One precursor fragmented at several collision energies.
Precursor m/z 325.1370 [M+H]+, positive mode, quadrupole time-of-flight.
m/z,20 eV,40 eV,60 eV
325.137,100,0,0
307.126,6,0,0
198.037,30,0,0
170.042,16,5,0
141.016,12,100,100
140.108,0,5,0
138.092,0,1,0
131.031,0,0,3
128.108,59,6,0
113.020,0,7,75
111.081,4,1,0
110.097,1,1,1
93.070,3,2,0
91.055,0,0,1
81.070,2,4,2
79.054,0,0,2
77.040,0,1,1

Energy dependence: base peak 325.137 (C16H19F2N2O3+) at low CE -> 141.016 (C7H3F2O+) at high CE.
1. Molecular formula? C16H18F2N2O3
2. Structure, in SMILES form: O=C(NCC(=O)N1CC2(CCOCC2)C1)c1cc(F)cc(F)c1
3. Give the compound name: 3,5-difluoro-N-(2-{7-oxa-2-azaspiro[3.5]nonan-2-yl}-2-oxoethyl)benzamide
